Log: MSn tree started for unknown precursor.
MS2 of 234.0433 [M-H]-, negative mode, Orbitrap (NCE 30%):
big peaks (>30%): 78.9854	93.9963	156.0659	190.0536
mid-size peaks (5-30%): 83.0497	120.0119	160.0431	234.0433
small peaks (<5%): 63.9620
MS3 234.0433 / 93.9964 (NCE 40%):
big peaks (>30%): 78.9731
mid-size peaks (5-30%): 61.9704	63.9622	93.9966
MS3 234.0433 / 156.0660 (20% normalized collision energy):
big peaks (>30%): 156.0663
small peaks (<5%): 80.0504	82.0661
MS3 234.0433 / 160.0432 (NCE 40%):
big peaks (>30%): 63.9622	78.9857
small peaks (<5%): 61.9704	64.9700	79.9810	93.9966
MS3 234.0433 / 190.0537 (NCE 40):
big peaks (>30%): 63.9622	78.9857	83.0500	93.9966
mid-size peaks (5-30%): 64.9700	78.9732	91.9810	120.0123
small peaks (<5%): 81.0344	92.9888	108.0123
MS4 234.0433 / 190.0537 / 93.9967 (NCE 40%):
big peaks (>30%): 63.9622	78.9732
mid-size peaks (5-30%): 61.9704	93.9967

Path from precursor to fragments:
C8H12NO5S-, minus C7H8O3 gives CH4NO2S-
C8H12NO5S-, minus CH2O2S gives C7H10NO3-
C8H12NO5S-, minus C2H2O3 gives C6H10NO2S-
C8H12NO5S-, minus CO2 gives C7H12NO3S-, minus C6H8O gives CH4NO2S-
1. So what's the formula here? C8H13NO5S
2. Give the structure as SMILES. CS(=O)(=O)N1CC2COCC2(C(=O)O)C1
